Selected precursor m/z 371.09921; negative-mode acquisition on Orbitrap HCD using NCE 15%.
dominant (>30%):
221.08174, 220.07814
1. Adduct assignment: [M+Cl]-
2. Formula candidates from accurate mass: C14H19F3N2O4 (+0.3 ppm), C20H20N2OS (+0.5 ppm), C11H24Cl2F2N4O (+0.8 ppm), C10H18F2N8OS (+1.7 ppm), C9H23ClF2N6OS (-3.7 ppm); 32 CHNOPSFCl formulas within 5 ppm
3. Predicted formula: C20H20N2OS
